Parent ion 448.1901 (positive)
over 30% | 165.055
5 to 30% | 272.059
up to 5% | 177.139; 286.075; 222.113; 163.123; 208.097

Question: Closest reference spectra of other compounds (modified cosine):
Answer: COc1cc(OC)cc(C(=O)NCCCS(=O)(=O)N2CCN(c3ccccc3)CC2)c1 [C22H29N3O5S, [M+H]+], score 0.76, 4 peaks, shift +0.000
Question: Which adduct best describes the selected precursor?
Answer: [M+H]+
Question: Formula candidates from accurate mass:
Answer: C22H29N3O5S (+0.1 ppm), C19H31Cl2F4N3 (-0.7 ppm), C15H32ClFN5O5P (+3.3 ppm), C25H28F3NOS (-3.5 ppm); 82 CHNOPSFCl formulas within 5 ppm
Question: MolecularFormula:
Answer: C22H29N3O5S
Question: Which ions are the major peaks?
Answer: 286.075 C12H16NO5S+, 272.059 C11H14NO5S+, 177.139 C11H17N2+, 165.055 C9H9O3+
Question: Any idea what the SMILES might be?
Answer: S(=O)(=O)(CCNC(=O)c1c(OC)cccc1OC)N1CCN(Cc2ccccc2)CC1
Question: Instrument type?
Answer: Orbitrap ID-X
Question: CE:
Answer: NCE 30
